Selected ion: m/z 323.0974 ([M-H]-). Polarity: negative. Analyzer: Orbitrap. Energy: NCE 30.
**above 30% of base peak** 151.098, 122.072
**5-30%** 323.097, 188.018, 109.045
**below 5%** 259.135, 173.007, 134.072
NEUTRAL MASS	324.1056
PRECURSOR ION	C14H16FN4O2S-
FRAGMENTS	151.098 C7H11N4-; 122.072 C6H8N3-; 109.045 C7H6F-
FORMULA	C14H17FN4O2S
RDBE	8
GROUPS	sulfonamide, benzene ring, pyrrolidine, aryl fluoride
SMILES	Cc1nc(C2CCCN2S(=O)(=O)Cc2cccc(F)c2)n[nH]1
NAME	3-{1-[(3-FLUOROPHENYL)METHANESULFONYL]PYRROLIDIN-2-YL}-5-METHYL-4H-1,2,4-TRIAZOLE
